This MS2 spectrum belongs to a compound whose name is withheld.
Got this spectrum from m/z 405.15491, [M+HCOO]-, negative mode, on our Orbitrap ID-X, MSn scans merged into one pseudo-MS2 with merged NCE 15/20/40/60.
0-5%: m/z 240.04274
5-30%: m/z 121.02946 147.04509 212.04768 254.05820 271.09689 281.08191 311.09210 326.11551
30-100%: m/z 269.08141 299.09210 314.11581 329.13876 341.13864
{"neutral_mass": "360.1573", "precursor_ion": "C21H25O8-", "fragments": "341.13864 C20H21O5-, 329.13876 C19H21O5-, 326.11551 C19H18O5-, 314.11581 C18H18O5-, 311.09210 C18H15O5-, 299.09210 C17H15O5-, 269.08141 C16H13O4-, 121.02946 C7H5O2-", "formula": "C20H24O6", "rdbe": "9", "class": "Phenylpropanoids and polyketides > 2-arylbenzofuran flavonoids", "np_class": "Shikimates and Phenylpropanoids > Lignans > Neolignans", "groups": "phenol; alcohol; methoxy; benzene ring", "name": "Dihydrodehydrodiconiferyl alcohol", "smiles": "O1c2c(OC)cc(CCCO)cc2C(CO)C1c1ccc(O)c(OC)c1"}
